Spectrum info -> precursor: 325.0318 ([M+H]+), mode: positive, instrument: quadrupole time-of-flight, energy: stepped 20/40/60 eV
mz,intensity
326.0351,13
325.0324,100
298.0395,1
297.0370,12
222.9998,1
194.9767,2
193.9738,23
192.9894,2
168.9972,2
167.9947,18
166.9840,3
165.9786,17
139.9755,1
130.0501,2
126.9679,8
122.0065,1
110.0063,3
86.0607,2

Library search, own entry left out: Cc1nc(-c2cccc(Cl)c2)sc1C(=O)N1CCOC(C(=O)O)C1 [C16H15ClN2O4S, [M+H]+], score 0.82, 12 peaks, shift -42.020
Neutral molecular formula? C13H12N2O4S2
Annotated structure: O=C(O)C1CN(C(=O)c2cnc(-c3cccs3)s2)CCO1
